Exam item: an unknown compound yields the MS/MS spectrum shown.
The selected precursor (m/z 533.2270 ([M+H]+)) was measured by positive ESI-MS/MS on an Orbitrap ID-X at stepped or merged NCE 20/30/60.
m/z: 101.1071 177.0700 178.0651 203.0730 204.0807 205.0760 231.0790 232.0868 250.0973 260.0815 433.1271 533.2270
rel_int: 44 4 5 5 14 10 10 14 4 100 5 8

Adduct [M+H]+ -> M = 533.2270 - 1.0073 = 532.2197 Da
Against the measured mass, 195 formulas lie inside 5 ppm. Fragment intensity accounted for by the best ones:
C29H27F3N6O -0.2 ppm, 100%
C24H33N6O6P -0.4 ppm, 100%
C28H38Cl2N4S +0.6 ppm, 100%
C23H29FN8O6 +0.6 ppm, 100%
Although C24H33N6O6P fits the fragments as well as C29H27F3N6O does, the formula is C29H27F3N6O (-0.2 ppm, RDBE 18).
Product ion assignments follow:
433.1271 C24H16F3N4O+, loss of C5H12N2
260.0815 C16H10N3O+, loss of C13H18F3N3
232.0868 C15H10N3+, loss of C14H18F3N3O
101.1071 C5H13N2+, loss of C24H15F3N4O
Rough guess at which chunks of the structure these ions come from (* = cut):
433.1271 *Cc1ccc(NC(=O)c2ccc(C)c(C#Cc3cnc4[nH]ncc4c3)c2)cc1C(F)(F)F
260.0815 *C(=O)c1ccc(C)c(C#Cc2cnc3[nH]ncc3c2)c1
232.0868 *c1ccc(C)c(C#Cc2cnc3[nH]ncc3c2)c1
101.1071 *N1CCN(C)CC1
Solution: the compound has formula C29H27F3N6O and SMILES Cc1ccc(C(=O)Nc2ccc(CN3CCN(C)CC3)c(C(F)(F)F)c2)cc1C#Cc1cnc2[nH]ncc2c1.
